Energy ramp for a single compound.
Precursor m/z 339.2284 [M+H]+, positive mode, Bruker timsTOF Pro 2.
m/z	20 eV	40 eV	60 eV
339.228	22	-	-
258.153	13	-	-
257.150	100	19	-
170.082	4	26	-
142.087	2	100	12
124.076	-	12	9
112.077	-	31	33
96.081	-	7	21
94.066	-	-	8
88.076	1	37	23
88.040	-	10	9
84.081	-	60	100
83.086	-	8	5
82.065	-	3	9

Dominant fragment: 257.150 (C12H21N2O4+) at low energy, 84.081 (C5H10N+) at high energy.
{"fragments": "257.150 C12H21N2O4+; 170.082 C8H12NO3+; 142.087 C7H12NO2+; 124.076 C7H10NO+; 112.077 C6H10NO+; 96.081 C6H10N+; 88.076 C4H10NO+; 84.081 C5H10N+", "formula": "C18H30N2O4", "smiles": "O=C(COC1CCCCC1)N1CCC(C(=O)N2CCOCC2)CC1"}
